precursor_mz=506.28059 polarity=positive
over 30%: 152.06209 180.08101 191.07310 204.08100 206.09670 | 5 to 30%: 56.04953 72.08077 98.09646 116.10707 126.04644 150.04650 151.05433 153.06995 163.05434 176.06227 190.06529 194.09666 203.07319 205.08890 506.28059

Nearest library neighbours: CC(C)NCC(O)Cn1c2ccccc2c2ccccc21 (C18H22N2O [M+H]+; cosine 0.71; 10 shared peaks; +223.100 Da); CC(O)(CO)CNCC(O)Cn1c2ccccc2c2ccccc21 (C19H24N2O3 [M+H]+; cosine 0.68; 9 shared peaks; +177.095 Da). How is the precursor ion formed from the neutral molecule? [M+H]+. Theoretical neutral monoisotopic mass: 505.2729. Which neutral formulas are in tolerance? C33H35N3O2 (+0.8 ppm), C26H45Cl2NO4 (+1.5 ppm), C25H45ClNO5P (+1.8 ppm), C28H41FNO4P (-4.8 ppm); 85 CHNOPSFCl formulas within 5 ppm. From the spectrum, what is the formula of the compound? C33H35N3O2. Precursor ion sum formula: C33H36N3O2+. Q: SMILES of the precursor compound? c1cccc2c3ccccc3n(CC(Cn3c4ccccc4c4ccccc43)OCC(O)CNC(C)C)c12. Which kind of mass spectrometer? Orbitrap ID-X, MSn scans merged into one pseudo-MS2. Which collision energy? stepped or merged NCE 20/40/45/60.
